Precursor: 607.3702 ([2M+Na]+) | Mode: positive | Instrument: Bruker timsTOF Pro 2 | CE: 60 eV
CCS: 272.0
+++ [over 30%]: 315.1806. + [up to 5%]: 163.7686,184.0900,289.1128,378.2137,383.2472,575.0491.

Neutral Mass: 292.1899
Formula: C15H24N4O2
